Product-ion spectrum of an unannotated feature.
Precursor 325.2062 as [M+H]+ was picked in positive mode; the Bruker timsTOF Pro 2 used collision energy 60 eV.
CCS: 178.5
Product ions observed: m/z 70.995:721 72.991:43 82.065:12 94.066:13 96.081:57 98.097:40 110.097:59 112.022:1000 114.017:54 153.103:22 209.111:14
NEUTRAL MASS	324.1984
FORMULA	C16H28N4OS
GROUPS	tertiary amine; urea; piperidine; thiazole
SMILES	s1cc(CN2CCC(CNC(=O)NC(C)(C)C)CC2)nc1C
